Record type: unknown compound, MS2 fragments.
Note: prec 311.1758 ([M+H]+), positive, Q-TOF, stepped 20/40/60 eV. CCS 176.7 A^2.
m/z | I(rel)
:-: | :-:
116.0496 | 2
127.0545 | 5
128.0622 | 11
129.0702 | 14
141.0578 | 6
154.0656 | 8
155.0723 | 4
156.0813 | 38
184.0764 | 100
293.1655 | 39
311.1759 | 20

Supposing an [M+H]+ ion, M works out to 311.1758 - 1.0073 = 310.1685 Da.
Considering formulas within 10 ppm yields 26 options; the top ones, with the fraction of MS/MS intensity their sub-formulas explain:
C11H24ClFN6O +0.3 ppm, 61%
C10H24FN6O2P +0.9 ppm, 95%
C19H22N2O2 +1.3 ppm, 98%
C9H20F2N8O2 +2.6 ppm, 96%
C11H26N4O4S +3.4 ppm, 66%
The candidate C19H22N2O2 wins on explained fragment intensity; error +1.3 ppm, RDBE 10.
Reading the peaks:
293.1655 C19H21N2O+, loss of water (H2O)
184.0764 C12H10NO+, loss of C7H13NO
156.0813 C11H10N+, loss of C8H13NO2
154.0656 C11H8N+, loss of C8H15NO2
141.0578 C10H7N+, loss of C9H16NO2
Substructure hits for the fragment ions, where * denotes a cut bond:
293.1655 *C1(C2CC2)CCN(C(=O)c2cc(C)cc3c(C)ccnc23)C1
184.0764 *C(=O)c1cc(C)cc2c(C)ccnc12
156.0813 *c1cc(C)cc2c(C)ccnc12
154.0656 *c1cc(C)cc2c(C)ccnc12
Candidate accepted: Cc1cc(C(=O)N2CCC(O)(C3CC3)C2)c2nccc(C)c2c1, C19H22N2O2.
Note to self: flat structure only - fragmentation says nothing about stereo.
